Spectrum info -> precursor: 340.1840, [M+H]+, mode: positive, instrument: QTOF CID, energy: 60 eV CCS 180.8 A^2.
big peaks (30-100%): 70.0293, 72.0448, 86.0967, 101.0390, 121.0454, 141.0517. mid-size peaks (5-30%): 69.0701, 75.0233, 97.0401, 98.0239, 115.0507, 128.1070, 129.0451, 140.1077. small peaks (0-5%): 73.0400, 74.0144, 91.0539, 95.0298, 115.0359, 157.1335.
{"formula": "C17H23F2N3O2", "smiles": "C1CCCC1NC(=O)CCNC(=O)NCCc1cc(F)cc(F)c1"}
